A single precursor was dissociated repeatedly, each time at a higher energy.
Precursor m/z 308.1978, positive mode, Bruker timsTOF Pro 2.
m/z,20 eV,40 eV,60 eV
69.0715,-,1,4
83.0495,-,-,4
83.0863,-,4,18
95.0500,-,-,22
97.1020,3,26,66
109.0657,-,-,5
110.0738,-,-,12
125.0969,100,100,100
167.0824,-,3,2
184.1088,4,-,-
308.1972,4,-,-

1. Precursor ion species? [M+H]+
2. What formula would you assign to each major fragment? 125.0969 C8H13O+, 97.1020 C7H13+, 95.0500 C6H7O+, 83.0863 C6H11+
3. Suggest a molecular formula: C16H25N3O3
4. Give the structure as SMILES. Cc1noc(C2OCCC2CNC(=O)C2C(C)(C)C2(C)C)n1
